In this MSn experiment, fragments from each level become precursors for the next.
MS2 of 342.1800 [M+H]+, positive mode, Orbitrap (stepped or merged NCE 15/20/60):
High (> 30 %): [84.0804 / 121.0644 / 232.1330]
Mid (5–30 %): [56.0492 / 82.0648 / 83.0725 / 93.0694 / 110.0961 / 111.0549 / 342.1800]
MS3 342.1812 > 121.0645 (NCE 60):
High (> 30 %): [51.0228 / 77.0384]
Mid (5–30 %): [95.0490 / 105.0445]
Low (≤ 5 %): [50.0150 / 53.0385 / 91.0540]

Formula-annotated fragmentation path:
C19H24N3O3+ -(C11H15N3O2)-> C8H9O+
1. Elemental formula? C19H23N3O3
2. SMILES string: Cc1cnc(OC2CCN(C(=O)C(C)Oc3ccccc3)CC2)nc1
